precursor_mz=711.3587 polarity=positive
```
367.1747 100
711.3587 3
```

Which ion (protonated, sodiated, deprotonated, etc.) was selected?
[2M+Na]+
What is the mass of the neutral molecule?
344.1848
So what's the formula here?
C18H24N4O3
Instrument:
Bruker timsTOF Pro 2
Energy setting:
20 eV
CCS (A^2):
262.6
